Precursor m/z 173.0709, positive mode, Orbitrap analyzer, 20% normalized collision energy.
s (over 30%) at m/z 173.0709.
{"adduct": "[M+H-H2O]+", "candidate_formulas": "C10H10N2O2 (-0.2 ppm), C5H11ClN6 (+4.3 ppm)", "formula": "C10H10N2O2", "smiles": "Cc1cc(C)n2ccc(C(=O)O)c2n1"}
